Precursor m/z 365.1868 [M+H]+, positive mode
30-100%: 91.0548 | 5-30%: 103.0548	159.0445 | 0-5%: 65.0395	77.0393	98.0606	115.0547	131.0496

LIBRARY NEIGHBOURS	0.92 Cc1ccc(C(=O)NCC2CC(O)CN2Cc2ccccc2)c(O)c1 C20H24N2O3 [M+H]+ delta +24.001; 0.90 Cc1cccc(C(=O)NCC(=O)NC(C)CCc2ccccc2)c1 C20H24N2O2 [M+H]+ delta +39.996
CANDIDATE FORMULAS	C22H24N2O3 (+2.3 ppm), C16H25N6O2P (+5.1 ppm), C17H33ClN2S2 (+5.9 ppm); 58 CHNOPSFCl formulas within 10 ppm
FORMULA	C22H24N2O3
DIAGNOSTIC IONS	91.0548 = benzyl/tropylium, 77.0393 = phenyl
NAME	N-[(4-benzylmorpholin-2-yl)methyl]-3-methyl-1-benzofuran-2-carboxamide
SMILES	Cc1c(C(=O)NCC2CN(Cc3ccccc3)CCO2)oc2ccccc12
INSTRUMENT	Bruker timsTOF Pro 2
COLLISION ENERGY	60 eV
CCS	195.1
